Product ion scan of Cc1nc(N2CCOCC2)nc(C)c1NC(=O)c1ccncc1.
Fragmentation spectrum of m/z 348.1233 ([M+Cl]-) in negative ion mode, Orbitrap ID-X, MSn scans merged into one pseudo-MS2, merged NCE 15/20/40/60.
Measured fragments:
mz | I(rel) % | label
312.146 | 100 | C16H18N5O2-
233.104 | 81 | C11H13N4O2-
78.035 | 39 | C5H4N-
294.136 | 37 | C16H16N5O-
187.062 | 17 | C9H7N4O-
203.093 | 11 | C10H11N4O-
188.070 | 10 | 
248.094 | 9 | C14H10N5-
189.078 | 8 | C9H9N4O-
264.125 | 8 | C15H14N5-
175.062 | 7 | C8H7N4O-
162.055 | 5 | 
